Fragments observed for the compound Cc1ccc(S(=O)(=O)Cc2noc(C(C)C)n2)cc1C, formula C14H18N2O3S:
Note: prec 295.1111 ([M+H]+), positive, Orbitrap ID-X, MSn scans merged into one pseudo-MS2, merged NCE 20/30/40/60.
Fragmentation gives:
161.107/999
146.084/651
295.111/471
145.076/385
153.037/194
126.079/179
43.054/135
41.038/89
